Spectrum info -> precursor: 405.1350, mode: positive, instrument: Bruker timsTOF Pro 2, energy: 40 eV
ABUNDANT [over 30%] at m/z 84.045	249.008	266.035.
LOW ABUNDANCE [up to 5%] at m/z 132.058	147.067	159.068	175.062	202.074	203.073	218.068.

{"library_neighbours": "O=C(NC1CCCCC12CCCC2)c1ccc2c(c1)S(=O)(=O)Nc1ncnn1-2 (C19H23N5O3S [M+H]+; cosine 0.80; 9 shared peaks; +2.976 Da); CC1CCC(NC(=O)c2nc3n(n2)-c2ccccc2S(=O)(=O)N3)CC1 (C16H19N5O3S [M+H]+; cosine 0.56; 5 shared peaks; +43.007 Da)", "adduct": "[M+H]+", "neutral_mass": "404.1267", "formula": "C17H20N6O4S", "precursor_ion": "C17H21N6O4S+", "groups": "amide, lactam, sulfonamide, benzene ring", "smiles": "CC(C)(C)N1CC(NC(=O)c2ccc3c(c2)S(=O)(=O)Nc2ncnn2-3)CC1=O"}
